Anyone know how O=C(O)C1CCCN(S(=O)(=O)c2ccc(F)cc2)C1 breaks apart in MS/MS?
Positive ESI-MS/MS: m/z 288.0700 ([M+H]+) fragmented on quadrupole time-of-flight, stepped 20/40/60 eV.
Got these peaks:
74.016 29
75.023 53 C6H3+
95.030 510 C6H4F+
123.036 33 C3H9NO2S+
158.992 290 C6H4FO2S+
188.019 183 C7H7FNO2S+
242.066 999 C11H13FNO2S+
270.060 121 C12H13FNO3S+
